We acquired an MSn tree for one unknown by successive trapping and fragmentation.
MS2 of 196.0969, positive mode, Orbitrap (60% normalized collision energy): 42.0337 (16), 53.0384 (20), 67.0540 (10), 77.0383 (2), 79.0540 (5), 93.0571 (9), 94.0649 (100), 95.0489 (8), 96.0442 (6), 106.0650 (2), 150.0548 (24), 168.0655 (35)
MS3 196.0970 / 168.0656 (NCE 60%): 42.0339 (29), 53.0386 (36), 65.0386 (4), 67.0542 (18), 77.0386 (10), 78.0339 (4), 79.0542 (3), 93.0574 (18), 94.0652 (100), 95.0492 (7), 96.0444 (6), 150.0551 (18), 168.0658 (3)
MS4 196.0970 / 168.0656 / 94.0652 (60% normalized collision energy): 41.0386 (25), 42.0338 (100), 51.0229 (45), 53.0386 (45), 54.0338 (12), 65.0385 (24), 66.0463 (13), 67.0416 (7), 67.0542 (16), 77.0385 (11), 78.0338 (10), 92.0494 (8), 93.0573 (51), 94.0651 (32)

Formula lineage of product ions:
C10H14NO3+, minus C2H4 gives C8H10NO3+, minus C2H2O3 gives C6H8N+
ADDUCT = [M+H]+
FORMULA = C10H13NO3
SMILES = CCn1c(C)cc(C)c(C(=O)O)c1=O
